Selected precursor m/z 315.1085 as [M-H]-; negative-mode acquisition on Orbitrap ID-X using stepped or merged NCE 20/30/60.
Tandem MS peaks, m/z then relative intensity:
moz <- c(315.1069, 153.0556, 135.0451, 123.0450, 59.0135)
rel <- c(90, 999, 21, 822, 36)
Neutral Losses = C6H10O5 (an anhydrohexose) to 153.0556
Formula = C14H20O8
Smiles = OCCc1ccc(OC2OC(CO)C(O)C(O)C2O)c(O)c1
Name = 2-Hydroxy-4-(2-hydroxyethyl)phenyl-beta-D-glucopyranoside
